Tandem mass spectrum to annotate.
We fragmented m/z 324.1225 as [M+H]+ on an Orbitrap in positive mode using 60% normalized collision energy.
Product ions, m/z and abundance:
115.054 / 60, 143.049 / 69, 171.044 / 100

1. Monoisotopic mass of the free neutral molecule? 323.1158
2. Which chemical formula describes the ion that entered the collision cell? C19H18NO4+
3. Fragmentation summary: 171.044 C11H7O2+; 143.049 C10H7O+; 115.054 C9H7+
4. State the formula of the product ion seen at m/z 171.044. C11H7O2+
5. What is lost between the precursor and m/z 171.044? C8H11NO2
6. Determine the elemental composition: C19H17NO4
7. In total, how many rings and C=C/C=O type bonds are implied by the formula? 12
8. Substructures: amide, methoxy, benzene ring
9. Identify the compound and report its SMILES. COc1ccc(NC(=O)C2=Cc3ccccc3OC=C2)c(OC)c1
